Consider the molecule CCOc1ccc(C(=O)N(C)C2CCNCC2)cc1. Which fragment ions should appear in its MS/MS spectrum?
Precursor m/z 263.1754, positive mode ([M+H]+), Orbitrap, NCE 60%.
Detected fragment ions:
high: m/z 121.029
mid: m/z 65.039 111.044 149.060
low: m/z 55.054 56.050 84.081
